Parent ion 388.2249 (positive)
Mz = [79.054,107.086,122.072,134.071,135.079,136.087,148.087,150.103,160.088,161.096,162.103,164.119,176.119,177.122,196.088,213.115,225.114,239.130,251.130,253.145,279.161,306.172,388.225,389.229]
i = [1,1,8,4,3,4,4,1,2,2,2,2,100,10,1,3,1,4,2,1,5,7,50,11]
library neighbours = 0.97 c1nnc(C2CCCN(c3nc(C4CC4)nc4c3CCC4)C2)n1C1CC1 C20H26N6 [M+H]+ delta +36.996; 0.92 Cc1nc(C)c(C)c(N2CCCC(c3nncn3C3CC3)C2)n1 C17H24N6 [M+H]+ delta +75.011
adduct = [M+H]+
neutral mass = 387.2171
formula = C22H25N7
precursor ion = C22H26N7+
smiles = c1cncc(-c2nc3c(c(N4CCCC(c5nncn5C5CC5)C4)n2)CCC3)c1
instrument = Bruker timsTOF Pro 2
collision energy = 40 eV
ccs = 194.6
